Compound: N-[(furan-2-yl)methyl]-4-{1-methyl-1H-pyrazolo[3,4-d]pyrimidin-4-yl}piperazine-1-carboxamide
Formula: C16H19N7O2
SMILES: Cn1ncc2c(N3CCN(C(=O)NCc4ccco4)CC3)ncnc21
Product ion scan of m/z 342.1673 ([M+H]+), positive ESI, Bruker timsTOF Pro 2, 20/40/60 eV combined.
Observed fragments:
{[81.034, 100],[133.052, 13],[149.083, 7],[150.079, 3],[174.078, 3],[176.094, 59],[202.109, 22],[203.108, 6],[219.136, 62],[245.115, 27],[274.142, 8],[342.168, 37]}
